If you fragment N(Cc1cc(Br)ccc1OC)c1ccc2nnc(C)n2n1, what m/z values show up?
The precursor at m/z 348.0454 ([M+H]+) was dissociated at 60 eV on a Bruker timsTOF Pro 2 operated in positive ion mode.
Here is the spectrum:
strong (>30%): 89.039 [C7H5+] 90.047 [C7H6+] 135.067 [C6H7N4+] 168.965 [C7H6Br+]
medium (5-30%): 92.062 [C7H8+] 94.040 122.059 149.070 198.962
Collision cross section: 172.6
